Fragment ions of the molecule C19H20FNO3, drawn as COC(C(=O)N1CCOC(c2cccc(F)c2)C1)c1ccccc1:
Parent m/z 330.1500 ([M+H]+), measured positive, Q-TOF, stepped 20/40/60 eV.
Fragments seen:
m/z,Intensity,label
77.0390,6,C6H5+
79.0547,6,C6H7+
91.0547,15,C7H7+
103.0548,7,
104.0534,3,
105.0703,32,C8H9+
109.0453,5,C7H6F+
117.0582,5,
123.0613,2,C8H8F+
132.0813,10,C9H10N+
136.0567,2,C8H7FN+
164.0876,7,C10H11FN+
180.0824,2,C10H11FNO+
270.1294,100,C17H17FNO+
298.1246,6,C18H17FNO2+
